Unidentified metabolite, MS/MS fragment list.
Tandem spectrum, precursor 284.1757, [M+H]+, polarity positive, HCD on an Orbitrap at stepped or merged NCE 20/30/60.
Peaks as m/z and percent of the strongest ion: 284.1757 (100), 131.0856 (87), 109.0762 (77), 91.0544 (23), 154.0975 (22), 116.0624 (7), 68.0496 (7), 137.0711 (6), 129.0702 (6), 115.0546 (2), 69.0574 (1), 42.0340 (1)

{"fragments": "154.0975 C7H12N3O+, 131.0856 C10H11+, 116.0624 C9H8+, 109.0762 C6H9N2+, 91.0544 C7H7+", "formula": "C17H21N3O", "groups": "amide; benzene ring; pyrazole", "smiles": "Cc1ccc2c(c1)CCC2NC(=O)Cc1c(C)n[nH]c1C"}
